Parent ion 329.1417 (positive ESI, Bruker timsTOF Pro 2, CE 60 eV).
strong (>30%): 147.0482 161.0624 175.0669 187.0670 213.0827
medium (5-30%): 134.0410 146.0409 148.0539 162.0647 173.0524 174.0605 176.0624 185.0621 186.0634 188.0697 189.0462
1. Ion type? [M+H]+
2. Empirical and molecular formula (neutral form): C17H17FN4O2
3. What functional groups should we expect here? methoxy; aniline nitrogen; benzene ring; pyridine; pyrrolidine; aryl fluoride
4. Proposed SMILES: COC1CC(c2nnc(C)o2)N(c2ccnc3cc(F)ccc23)C1
5. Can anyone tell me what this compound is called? 7-fluoro-4-[(2R,4R)-4-methoxy-2-(5-methyl-1,3,4-oxadiazol-2-yl)pyrrolidin-1-yl]quinoline
